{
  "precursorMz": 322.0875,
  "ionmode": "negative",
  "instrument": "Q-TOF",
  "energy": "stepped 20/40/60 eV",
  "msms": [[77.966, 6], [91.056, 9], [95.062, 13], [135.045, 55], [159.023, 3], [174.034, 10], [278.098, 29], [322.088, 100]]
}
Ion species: [M-H]-
Formula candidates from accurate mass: C14H17N3O4S (+2.5 ppm), C11H13N7O5 (-9.4 ppm), C11H18F5NO2S (-9.5 ppm); 65 CHNOPSFCl formulas within 10 ppm
Best-fit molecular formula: C14H17N3O4S
What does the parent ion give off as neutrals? CO2 (carbon dioxide) to 278.098
Propose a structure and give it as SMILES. Cc1c(S(=O)(=O)NCCc2ccc(C(=O)O)cc2)cnn1C
